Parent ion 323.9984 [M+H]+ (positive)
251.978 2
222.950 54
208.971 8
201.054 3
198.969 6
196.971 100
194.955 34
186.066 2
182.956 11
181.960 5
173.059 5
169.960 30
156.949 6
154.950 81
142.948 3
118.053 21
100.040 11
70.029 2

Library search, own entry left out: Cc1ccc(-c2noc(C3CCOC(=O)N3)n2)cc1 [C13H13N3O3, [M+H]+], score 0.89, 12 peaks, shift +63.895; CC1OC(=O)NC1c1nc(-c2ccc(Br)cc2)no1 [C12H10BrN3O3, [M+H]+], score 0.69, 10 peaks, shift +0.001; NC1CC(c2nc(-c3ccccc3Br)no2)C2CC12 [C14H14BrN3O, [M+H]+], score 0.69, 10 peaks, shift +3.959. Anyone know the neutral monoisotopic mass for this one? 322.9906. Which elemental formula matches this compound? C12H10BrN3O3. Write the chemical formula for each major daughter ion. 222.950 C8H4BrN2O+; 196.971 C7H6BrN2+; 194.955 C7H4BrN2+; 154.950 C6H4Br+; 118.053 C7H6N2+. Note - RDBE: 9. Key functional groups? carbamate; benzene ring; aryl bromide. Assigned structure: O=C1NC(c2nc(-c3ccc(Br)cc3)no2)CCO1. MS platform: Bruker timsTOF Pro 2. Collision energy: 40 eV. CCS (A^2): 172.9.
